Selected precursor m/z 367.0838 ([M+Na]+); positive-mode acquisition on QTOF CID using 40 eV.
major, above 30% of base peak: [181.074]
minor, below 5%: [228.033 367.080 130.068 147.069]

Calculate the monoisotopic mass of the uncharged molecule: 344.0943. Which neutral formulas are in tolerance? C16H16N4O3S (+0.8 ppm), C14H18F2N4S2 (+1.4 ppm), C18H14F2N2O3 (-7.8 ppm), C11H14F2N8OS (-9.8 ppm); 93 CHNOPSFCl formulas within 10 ppm. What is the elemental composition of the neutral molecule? C16H16N4O3S. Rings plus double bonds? 11. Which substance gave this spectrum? 5-cyclopropyl-3-({[1-(2-methylphenyl)-1H-imidazol-2-yl]sulfonyl}methyl)-1,2,4-oxadiazole. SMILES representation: Cc1ccccc1-n1ccnc1S(=O)(=O)Cc1noc(C2CC2)n1.
